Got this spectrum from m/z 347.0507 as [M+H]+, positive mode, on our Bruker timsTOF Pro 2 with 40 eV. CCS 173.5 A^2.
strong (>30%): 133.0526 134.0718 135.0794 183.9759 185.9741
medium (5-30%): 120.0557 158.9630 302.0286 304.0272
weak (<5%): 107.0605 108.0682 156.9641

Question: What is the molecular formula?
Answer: C15H15BrN4O
Question: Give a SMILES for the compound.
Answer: NC(=O)C(c1ccc(Br)cc1)N1CCc2cncnc2C1
